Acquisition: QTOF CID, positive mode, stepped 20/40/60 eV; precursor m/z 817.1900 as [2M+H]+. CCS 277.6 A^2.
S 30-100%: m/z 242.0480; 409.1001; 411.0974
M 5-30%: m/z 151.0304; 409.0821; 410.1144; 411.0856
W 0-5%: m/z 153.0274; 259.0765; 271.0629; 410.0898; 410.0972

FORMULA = C19H21ClN2O4S
NAME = N-[2-(3-chlorophenyl)cyclopropyl]-5-methyl-4-(pyrrolidine-1-sulfonyl)furan-2-carboxamide
SMILES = Cc1oc(C(=O)NC2CC2c2cccc(Cl)c2)cc1S(=O)(=O)N1CCCC1
